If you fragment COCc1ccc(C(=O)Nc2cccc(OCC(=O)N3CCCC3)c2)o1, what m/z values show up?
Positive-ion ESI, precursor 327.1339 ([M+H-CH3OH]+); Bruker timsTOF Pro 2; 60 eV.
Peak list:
* 214.0501 1.00 (C12H8NO3+)
* 200.0706 0.14 (C12H10NO2+)
* 198.0549 0.14 (C12H8NO2+)
* 197.0472 0.11 (C12H7NO2+)
* 186.0555 0.84 (C11H8NO2+)
* 172.0401 0.11 (C10H6NO2+)
* 170.0604 0.21 (C11H8NO+)
* 169.0520 0.12 (C11H7NO+)
* 159.0683 0.16 (C10H9NO+)
* 158.0607 0.12 (C10H8NO+)
* 154.0661 0.20 (C11H8N+)
* 130.0658 0.21 (C9H8N+)
* 127.0547 0.13
* 85.0524 0.18 (C4H7NO+)
* 84.0809 0.35 (C5H10N+)
* 70.0653 0.18 (C4H8N+)
CCS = 178.8
